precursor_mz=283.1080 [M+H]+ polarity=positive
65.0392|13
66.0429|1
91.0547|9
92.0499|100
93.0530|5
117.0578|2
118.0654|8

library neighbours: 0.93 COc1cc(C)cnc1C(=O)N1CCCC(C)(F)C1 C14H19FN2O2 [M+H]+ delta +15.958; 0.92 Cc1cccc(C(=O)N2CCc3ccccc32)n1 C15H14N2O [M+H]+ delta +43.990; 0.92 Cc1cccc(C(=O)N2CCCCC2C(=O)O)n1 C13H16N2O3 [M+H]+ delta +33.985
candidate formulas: C16H14N2O3 (+1.0 ppm), C7H19N6O2PS (-7.3 ppm), C9H19N2O6P (+9.4 ppm); 33 CHNOPSFCl formulas within 10 ppm
formula: C16H14N2O3
precursor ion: C16H15N2O3+
fragments: 118.0654 C8H8N+, 92.0499 C6H6N+, 91.0547 C7H7+
diagnostic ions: 91.0547 = benzyl/tropylium
groups: carboxylic acid, amide, benzene ring, pyridine
smiles: Cc1cccc(C(=O)N2CC(C(=O)O)c3ccccc32)n1
name: 1-(6-methylpyridine-2-carbonyl)-2,3-dihydro-1H-indole-3-carboxylic acid
instrument: Bruker timsTOF Pro 2
collision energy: 60 eV
ccs: 159.5
